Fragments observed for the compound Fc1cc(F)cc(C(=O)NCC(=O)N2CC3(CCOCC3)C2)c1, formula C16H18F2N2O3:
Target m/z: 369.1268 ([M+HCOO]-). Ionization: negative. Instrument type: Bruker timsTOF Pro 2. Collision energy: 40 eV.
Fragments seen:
picco 93.014: 6
picco 111.021: 23
picco 113.021: 37
picco 132.026: 8
picco 152.032: 46
picco 168.027: 6
picco 196.022: 100
picco 209.094: 2
picco 225.048: 12
picco 323.121: 59
Collision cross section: 181.9
